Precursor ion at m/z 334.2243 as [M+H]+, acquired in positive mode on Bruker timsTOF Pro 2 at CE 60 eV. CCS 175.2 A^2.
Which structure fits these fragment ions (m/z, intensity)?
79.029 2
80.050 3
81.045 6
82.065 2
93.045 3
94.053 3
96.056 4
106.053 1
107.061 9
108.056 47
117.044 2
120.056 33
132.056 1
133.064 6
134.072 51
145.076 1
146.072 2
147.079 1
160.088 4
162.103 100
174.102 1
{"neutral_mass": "333.2165", "precursor_ion": "C17H28N5O2+", "fragments": "162.103 C9H12N3+, 160.088 C9H10N3+, 134.072 C7H8N3+, 120.056 C6H6N3+, 108.056 C5H6N3+, 107.061 C6H7N2+, 96.056 C4H6N3+, 81.045 C4H5N2+", "formula": "C17H27N5O2", "rdbe": "7", "groups": "amide; tertiary amine; aniline nitrogen; piperidine; morpholine", "name": "3-{methyl[1-(pyridazin-3-yl)piperidin-3-yl]amino}-1-(morpholin-4-yl)propan-1-one", "smiles": "CN(CCC(=O)N1CCOCC1)C1CCCN(c2cccnn2)C1"}
